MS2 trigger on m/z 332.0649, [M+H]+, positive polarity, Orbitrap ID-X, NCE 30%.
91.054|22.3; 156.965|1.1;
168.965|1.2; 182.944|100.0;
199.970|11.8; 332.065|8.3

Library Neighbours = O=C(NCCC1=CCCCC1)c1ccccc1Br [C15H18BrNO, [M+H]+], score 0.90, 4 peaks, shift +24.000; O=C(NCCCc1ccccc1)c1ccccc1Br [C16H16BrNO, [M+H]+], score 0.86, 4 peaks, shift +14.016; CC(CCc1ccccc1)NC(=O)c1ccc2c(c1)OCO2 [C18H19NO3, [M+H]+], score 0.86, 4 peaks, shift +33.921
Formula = C17H18BrNO
Fragments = 199.970 C7H7BrNO+; 182.944 C7H4BrO+; 91.054 C7H7+
Diagnostic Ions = 91.054 = benzyl/tropylium
Smiles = c1cccc(CCCCNC(=O)c2cccc(Br)c2)c1
Name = 3-bromo-N-(4-phenylbutyl)benzamide
